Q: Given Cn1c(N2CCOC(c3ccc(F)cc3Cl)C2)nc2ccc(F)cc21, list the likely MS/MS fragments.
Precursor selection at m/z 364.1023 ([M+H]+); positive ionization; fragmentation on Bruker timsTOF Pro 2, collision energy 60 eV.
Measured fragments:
      mass  rel. int.
  133.0454         19
  134.0533         34
  136.0437         19
  137.0519         44
  149.0516         87
  150.0594        100
  164.0624         44
  165.0714         32
  176.0629         71
  192.0939         34
  269.0767         45
  284.1004         54
CCS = 179.0
